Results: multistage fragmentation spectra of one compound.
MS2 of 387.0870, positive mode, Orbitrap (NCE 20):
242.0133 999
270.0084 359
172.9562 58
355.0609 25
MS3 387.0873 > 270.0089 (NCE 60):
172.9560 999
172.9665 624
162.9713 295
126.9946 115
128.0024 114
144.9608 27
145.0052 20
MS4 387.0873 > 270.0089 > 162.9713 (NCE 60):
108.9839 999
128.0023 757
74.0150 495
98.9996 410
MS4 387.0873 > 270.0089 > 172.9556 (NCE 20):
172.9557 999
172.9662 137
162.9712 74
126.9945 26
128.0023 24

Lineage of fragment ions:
C17H21Cl2N2O4+ -(C5H11NO2)-> C12H10Cl2NO2+ -(C5H7NO)-> C7H3Cl2O+
Fragmented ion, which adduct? [M+H]+. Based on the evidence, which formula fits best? C17H20Cl2N2O4. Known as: methyl 3-{[1-(3,5-dichlorobenzoyl)pyrrolidin-2-yl]formamido}-2-methylpropanoate. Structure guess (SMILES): COC(=O)C(C)CNC(=O)C1CCCN1C(=O)c1cc(Cl)cc(Cl)c1.
